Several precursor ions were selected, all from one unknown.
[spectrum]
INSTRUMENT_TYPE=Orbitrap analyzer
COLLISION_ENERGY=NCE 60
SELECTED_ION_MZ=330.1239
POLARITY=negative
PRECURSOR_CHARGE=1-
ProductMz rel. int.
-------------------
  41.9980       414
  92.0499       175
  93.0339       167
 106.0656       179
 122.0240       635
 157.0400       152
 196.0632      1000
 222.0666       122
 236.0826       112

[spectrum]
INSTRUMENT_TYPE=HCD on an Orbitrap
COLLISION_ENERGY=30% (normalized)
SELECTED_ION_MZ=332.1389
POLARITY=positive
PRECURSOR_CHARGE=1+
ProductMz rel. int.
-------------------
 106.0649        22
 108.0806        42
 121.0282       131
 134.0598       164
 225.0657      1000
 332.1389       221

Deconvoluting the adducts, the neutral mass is 331.1312 from 330.1239 as [M-H]-, 331.1316 from 332.1389 as [M+H]+.
{"formula": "C20H17N3O2", "fragments": "from the [M-H]- precursor, 196.0632 C12H8N2O-; 157.0400 C9H5N2O-; 106.0656 C7H8N-; 92.0499 C6H6N-; 41.9980 CNO-", "smiles": "c1(C(=O)N(C)c2ccccc2)ccc(NC(=O)c2ccncc2)cc1"}
